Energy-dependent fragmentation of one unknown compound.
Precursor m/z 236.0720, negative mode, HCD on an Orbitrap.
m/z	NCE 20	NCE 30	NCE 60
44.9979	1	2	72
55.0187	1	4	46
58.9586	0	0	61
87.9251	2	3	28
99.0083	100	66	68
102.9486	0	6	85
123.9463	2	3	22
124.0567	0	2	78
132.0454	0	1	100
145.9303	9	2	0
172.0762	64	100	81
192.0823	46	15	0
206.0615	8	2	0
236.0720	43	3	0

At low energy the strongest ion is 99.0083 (C4H3O3-), but at high energy 132.0454 (C8H6NO-) outgrows it.
{"adduct": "[M-H]-", "formula": "C12H12FNO3", "smiles": "Cc1ccc(N2CC(C(=O)O)CC2=O)c(F)c1", "name": "1-(2-fluoro-4-methylphenyl)-5-oxopyrrolidine-3-carboxylic acid"}
